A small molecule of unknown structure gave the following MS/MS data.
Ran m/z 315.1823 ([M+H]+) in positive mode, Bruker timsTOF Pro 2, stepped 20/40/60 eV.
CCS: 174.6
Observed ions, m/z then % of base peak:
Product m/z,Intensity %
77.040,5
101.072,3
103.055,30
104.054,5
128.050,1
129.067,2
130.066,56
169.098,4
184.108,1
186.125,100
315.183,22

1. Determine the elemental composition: C17H22N4O2
2. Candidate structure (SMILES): CCN(CC(=O)N1CCNC(=O)C1)C(C)c1ccc(C#N)cc1
